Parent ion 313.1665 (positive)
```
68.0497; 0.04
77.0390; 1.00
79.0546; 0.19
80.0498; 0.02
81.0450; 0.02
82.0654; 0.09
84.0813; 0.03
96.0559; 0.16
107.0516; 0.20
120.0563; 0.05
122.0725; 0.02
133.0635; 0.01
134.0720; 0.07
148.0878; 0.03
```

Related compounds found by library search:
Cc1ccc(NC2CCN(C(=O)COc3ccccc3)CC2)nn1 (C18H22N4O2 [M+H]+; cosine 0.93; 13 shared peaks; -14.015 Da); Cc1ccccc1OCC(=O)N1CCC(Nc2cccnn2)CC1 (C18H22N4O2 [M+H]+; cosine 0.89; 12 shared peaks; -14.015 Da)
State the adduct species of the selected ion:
[M+H]+
Candidate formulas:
C10H20N10S (-0.3 ppm), C9H22ClFN8O (+1.0 ppm), C17H20N4O2 (+1.9 ppm), C14H24N4O2S (-8.9 ppm), C10H25N4O5P (+9.5 ppm); 32 CHNOPSFCl formulas within 10 ppm
Which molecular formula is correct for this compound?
C17H20N4O2
Elucidated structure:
O=C(COc1ccccc1)N1CCC(Nc2cccnn2)CC1
MS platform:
Bruker timsTOF Pro 2
Which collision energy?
60 eV
Collision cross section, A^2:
166.1
